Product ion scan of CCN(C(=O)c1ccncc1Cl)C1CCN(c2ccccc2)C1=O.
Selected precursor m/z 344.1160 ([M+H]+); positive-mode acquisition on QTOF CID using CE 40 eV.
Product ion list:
84.984:7 106.066:71[C7H8N+] 111.995:35[C5H3ClN+] 114.011:67[C5H5ClN+] 128.027:6 132.081:11[C9H10N+] 139.990:100[C6H3ClNO+] 147.092:11[C9H11N2+] 158.060:7[C10H8NO+] 160.076:15[C10H10NO+] 175.087:8[C10H11N2O+] 187.124:8[C12H15N2+] 203.118:38[C12H15N2O+]
